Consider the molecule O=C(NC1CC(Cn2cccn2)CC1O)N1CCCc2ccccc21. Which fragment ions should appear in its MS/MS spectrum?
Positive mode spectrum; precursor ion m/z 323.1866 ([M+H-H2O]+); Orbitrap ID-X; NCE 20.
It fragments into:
# Tall (30-100%)
134.0961, 190.0972, 323.1860
# Medium (5-30%)
69.0444, 79.0539, 147.0913, 164.1068
